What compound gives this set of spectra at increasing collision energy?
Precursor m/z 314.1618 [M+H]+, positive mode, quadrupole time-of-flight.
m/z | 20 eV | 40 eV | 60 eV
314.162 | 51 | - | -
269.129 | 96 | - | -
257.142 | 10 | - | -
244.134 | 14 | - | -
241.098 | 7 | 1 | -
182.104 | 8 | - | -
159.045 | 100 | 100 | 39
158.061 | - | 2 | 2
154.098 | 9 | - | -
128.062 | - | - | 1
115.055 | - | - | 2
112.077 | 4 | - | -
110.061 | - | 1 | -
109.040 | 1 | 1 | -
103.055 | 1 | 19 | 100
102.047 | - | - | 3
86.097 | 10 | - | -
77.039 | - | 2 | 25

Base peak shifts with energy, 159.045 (C10H7O2+) first, then 103.055 (C8H7+) at the top of the ramp.
- Base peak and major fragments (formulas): 244.134 C15H18NO2+, 159.045 C10H7O2+, 103.055 C8H7+, 77.039 C6H5+
- Give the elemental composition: C16H19N5O2
- Molecular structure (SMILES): CCN(CC(C)c1nn[nH]n1)C(=O)c1cc2cccc(C)c2o1
- Putative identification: N-ethyl-7-methyl-N-[2-(2H-1,2,3,4-tetrazol-5-yl)propyl]-1-benzofuran-2-carboxamide
